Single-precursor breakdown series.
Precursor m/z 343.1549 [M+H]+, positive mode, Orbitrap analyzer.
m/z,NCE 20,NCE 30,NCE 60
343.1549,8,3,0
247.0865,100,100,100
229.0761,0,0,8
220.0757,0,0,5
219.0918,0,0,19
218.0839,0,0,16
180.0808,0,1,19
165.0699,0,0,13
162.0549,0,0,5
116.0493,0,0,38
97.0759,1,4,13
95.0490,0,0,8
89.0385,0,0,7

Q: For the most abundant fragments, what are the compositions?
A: 247.0865 C16H11N2O+, 219.0918 C15H11N2+, 218.0839 C15H10N2+, 97.0759 C5H9N2+
Q: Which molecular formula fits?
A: C21H18N4O
Q: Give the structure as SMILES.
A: Cc1cc(C)n(C(=O)c2cnn(-c3ccccc3)c2-c2ccccc2)n1
Q: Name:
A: 1-[(1,5-diphenyl-1H-pyrazol-4-yl)carbonyl]-3,5-dimethyl-1H-pyrazole
